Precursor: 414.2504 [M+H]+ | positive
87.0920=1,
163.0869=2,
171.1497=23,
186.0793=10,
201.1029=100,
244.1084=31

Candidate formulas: C22H31N5O3 (+1.0 ppm), C21H36ClN3O3 (-3.4 ppm), C17H37ClFN5OS (+9.6 ppm); 55 CHNOPSFCl formulas within 10 ppm
Formula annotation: C22H31N5O3
Precursor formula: C22H32N5O3+
Q: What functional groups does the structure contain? methoxy, tertiary amine, urea, benzene ring, piperazine, imidazole
Suggested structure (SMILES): COc1cccc(C(NC(=O)N2CCN(CC3CCCO3)CC2)c2nccn2C)c1
MS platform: Bruker timsTOF Pro 2
Energy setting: 40 eV
CCS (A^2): 200.4
